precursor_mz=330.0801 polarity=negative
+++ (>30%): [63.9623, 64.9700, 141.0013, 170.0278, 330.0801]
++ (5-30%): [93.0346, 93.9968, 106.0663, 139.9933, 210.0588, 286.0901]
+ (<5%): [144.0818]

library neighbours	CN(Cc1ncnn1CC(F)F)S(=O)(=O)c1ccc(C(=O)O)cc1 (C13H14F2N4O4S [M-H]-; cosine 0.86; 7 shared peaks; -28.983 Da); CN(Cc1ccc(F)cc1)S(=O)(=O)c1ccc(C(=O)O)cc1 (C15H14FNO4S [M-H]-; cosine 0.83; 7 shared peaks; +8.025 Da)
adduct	[M-H]-
formula	C17H17NO4S
smiles	C1Cc2ccccc2C1N(C)S(=O)(=O)c1ccc(C(=O)O)cc1
instrument	Orbitrap ID-X, MSn scans merged into one pseudo-MS2
collision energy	stepped or merged NCE 20/30/40/60
